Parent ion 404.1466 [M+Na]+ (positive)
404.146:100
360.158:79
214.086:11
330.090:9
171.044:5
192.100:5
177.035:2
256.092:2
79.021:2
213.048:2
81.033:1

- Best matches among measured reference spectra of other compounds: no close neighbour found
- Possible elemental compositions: C22H23NO5 (-0.6 ppm), C10H23F4N7O2S (+1.0 ppm), C10H26F3N7OS2 (-4.9 ppm), C12H21F6N5O2 (-6.7 ppm); 85 CHNOPSFCl formulas within 10 ppm
- What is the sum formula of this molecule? C22H23NO5
- What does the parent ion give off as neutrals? CO2 (carbon dioxide) to 360.158
- What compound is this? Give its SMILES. c1(OC)cc2c(cc1OC)CCN(C(=O)C1Cc3ccccc31)C2CC(=O)O
- MS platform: Bruker timsTOF Pro 2
- CE: 20 eV
- CCS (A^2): 199.7
